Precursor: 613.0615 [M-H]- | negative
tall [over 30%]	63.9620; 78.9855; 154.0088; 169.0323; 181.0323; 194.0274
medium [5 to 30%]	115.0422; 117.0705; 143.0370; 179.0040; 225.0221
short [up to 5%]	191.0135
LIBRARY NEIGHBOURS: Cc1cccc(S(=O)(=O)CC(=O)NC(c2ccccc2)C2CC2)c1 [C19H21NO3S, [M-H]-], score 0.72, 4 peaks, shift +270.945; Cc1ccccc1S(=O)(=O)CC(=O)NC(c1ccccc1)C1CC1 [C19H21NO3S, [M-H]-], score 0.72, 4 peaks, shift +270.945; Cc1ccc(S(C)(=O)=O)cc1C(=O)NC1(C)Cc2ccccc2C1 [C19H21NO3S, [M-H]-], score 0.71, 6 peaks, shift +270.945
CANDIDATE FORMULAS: C29H24Cl2N2O7S (+1.1 ppm), C17H28Cl2N4O14S (-2.0 ppm), C33H21ClF2N2O2S2 (-2.2 ppm), C16H29Cl2FO19 (+3.9 ppm), C20H17ClF2N10O7S (+4.7 ppm); 589 CHNOPSFCl formulas within 5 ppm
FORMULA: C29H24Cl2N2O7S
CLASS: Carboxylic acids and derivatives / Amino acids, peptides, and analogues
SMILES: CS(=O)(=O)c1cccc(CC(NC(=O)c2c(Cl)cc3c(c2Cl)CCN(C(=O)c2ccc4ccoc4c2)C3)C(=O)O)c1
NAME: Lifitegrast
INSTRUMENT: Orbitrap ID-X
COLLISION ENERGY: 60% (normalized)
